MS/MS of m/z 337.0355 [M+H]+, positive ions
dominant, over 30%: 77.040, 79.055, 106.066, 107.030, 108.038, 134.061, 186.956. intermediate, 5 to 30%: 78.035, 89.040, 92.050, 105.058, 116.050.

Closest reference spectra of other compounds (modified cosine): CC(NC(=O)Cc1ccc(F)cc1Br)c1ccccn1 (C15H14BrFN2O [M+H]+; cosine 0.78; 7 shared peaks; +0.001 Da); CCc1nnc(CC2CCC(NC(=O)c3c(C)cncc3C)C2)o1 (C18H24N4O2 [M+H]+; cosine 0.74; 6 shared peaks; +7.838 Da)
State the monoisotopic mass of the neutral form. 336.0274
Molecular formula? C15H14BrFN2O
Which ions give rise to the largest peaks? 186.956 C7H5BrF+, 134.061 C8H8NO+, 108.038 C7H5F+, 107.030 C7H4F+, 92.050 C6H6N+
SMILES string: NC(=O)c1cccc(CNCc2c(F)cccc2Br)c1
Which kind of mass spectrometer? Bruker timsTOF Pro 2
Which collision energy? 60 eV
CCS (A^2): 168.3
